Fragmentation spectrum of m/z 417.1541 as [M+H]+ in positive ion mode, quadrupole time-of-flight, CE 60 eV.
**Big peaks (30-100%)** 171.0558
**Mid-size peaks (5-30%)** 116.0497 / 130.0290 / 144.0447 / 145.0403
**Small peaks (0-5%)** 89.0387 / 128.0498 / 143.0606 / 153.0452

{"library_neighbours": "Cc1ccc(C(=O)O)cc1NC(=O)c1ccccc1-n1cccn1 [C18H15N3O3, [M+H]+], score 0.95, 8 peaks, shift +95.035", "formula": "C21H19F3N4O2", "precursor_ion": "C21H20F3N4O2+", "smiles": "CN(Cc1ccc(C(=O)NCC(F)(F)F)cc1)C(=O)c1ccccc1-n1cccn1"}
